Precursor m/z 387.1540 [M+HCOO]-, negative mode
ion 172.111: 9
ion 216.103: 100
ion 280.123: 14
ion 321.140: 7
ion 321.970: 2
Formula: C17H21F3N2O2
Fragments: 321.140 C17H19F2N2O2-, 216.103 C13H14NO2-
Smiles: CC(C)(C)c1ccc(C(=O)NCC(=O)N2CCC2C(F)(F)F)cc1
Instrument: Bruker timsTOF Pro 2
Collision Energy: 40 eV
Ccs: 205.6
